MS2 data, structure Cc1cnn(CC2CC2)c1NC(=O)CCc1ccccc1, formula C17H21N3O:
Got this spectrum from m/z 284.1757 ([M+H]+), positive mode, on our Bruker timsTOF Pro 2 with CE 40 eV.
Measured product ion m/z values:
#m/z	I (%)	Annotation
98.072	100	C4H8N3+
105.070	26	C8H9+
110.072	23	C5H8N3+
152.119	16	C8H14N3+
212.118	15	C13H14N3+
91.055	13	C7H7+
81.045	7	C4H5N2+
115.055	7	C9H7+
